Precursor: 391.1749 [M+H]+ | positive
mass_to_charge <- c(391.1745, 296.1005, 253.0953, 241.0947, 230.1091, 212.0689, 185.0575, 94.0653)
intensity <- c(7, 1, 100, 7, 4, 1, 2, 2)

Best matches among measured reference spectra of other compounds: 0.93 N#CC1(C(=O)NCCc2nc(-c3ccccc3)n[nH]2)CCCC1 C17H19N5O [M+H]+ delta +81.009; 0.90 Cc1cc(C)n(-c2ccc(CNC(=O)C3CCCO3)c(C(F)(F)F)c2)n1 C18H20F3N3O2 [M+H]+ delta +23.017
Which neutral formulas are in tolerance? C11H24F2N6O7 (+0.4 ppm), C20H21F3N4O (+2.2 ppm), C15H28ClN6O2P (-6.1 ppm), C10H25F2N8O4P (-7.2 ppm); 112 CHNOPSFCl formulas within 10 ppm
Assigned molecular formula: C20H21F3N4O
Major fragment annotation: 253.0953 C13H12F3N2+; 241.0947 C12H12F3N2+; 230.1091 C13H13FN3+
In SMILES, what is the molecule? Cc1cc(C)n(-c2ccc(CNC(=O)C3(C#N)CCCC3)c(C(F)(F)F)c2)n1
MS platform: Bruker timsTOF Pro 2
Which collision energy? 40 eV
Collision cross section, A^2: 185.4
